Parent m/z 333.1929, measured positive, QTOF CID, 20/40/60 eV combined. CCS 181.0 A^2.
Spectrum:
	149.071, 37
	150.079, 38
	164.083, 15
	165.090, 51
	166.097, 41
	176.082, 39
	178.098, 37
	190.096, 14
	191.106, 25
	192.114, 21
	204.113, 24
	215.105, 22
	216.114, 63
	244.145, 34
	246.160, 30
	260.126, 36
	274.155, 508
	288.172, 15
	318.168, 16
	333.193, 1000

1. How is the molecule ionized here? [M+H]+
2. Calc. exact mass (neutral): 332.1848
3. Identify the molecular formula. C17H24N4O3
4. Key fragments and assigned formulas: 274.155 C15H20N3O2+, 216.114 C12H14N3O+, 176.082 C9H10N3O+, 166.097 C8H12N3O+, 150.079 C8H10N2O+
5. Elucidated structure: COc1c(C)nc(C2CC2)nc1N1CC2COCCC2(C(N)=O)C1
